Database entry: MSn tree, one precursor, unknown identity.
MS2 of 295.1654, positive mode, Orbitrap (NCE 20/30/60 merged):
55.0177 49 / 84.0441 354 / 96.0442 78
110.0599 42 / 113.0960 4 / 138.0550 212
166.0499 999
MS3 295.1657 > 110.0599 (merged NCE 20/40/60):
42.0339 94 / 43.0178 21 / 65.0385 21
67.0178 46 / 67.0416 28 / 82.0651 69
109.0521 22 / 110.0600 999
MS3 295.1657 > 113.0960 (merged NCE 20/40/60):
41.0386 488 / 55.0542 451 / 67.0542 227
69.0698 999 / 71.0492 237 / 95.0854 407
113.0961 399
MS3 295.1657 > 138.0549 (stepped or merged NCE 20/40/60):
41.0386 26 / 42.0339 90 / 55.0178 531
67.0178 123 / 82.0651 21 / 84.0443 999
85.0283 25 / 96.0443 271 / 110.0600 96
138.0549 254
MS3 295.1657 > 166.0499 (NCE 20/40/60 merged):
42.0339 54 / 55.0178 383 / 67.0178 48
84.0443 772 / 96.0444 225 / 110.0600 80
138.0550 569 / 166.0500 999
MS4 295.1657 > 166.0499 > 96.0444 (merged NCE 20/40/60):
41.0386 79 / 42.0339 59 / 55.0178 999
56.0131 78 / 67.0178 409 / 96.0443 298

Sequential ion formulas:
C15H23N2O4+ -(C9H15NO3)-> C6H8NO+
C15H23N2O4+ -(C8H10N2O3)-> C7H13O+
C15H23N2O4+ -(C8H15NO2)-> C7H8NO2+
C15H23N2O4+ -(C7H15NO)-> C8H8NO3+ -(C3H2O2)-> C5H6NO+
adduct	[M+H]+
formula	C15H22N2O4
smiles	CCC1(NC(=O)Cn2c(C)cc(O)cc2=O)CCOCC1
